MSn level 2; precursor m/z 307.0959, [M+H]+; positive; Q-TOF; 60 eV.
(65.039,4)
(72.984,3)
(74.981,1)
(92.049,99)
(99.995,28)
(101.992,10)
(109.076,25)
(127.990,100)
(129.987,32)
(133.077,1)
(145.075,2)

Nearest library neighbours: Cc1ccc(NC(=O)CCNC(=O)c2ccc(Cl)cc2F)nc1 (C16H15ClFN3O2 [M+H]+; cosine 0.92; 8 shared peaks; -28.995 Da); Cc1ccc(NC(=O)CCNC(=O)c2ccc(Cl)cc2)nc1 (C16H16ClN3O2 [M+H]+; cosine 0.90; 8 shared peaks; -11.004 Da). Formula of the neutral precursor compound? C14H15ClN4O2. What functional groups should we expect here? amide, pyridine, aryl chloride. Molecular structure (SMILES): O=C(CCNC(=O)c1cc(Cl)c[nH]1)NCc1ccccn1.
